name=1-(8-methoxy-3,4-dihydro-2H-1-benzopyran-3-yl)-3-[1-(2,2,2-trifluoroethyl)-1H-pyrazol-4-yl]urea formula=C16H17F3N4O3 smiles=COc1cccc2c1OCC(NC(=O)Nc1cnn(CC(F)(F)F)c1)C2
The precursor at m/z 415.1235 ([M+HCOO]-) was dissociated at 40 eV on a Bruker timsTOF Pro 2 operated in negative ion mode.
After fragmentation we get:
dominant [>30%]	207.050 [C6H6F3N4O-]; 122.037; 178.088 [C10H12NO2-]; 163.065
intermediate [5-30%]	164.045 [C5H5F3N3-]; 306.105 [C15H14F2N3O2-]; 190.059; 326.111 [C15H15F3N3O2-]; 137.061 [C8H9O2-]; 311.090; 81.033 [C5H5O-]; 117.027
minor [<5%]	94.041 [C4H4N3-]; 147.046; 354.095; 97.022
CCS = 200.0
